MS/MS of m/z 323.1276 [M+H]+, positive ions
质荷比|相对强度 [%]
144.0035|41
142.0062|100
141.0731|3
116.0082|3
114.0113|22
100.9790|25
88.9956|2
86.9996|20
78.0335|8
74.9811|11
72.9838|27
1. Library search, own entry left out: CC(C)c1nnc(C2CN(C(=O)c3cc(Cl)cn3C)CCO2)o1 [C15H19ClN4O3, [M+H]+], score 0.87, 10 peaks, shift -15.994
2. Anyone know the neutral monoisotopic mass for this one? 322.1197
3. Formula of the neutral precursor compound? C15H19ClN4O2
4. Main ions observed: 142.0062 C6H5ClNO+; 114.0113 C5H5ClN+; 78.0335 C5H4N+
5. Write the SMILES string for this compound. Cn1cc(Cl)cc1C(=O)NC1CCC(Cc2nnc(C)o2)C1
6. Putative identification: 4-chloro-1-methyl-N-[(1S,3R)-3-[(5-methyl-1,3,4-oxadiazol-2-yl)methyl]cyclopentyl]-1H-pyrrole-2-carboxamide
7. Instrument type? Bruker timsTOF Pro 2
8. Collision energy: 60 eV
9. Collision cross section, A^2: 169.9
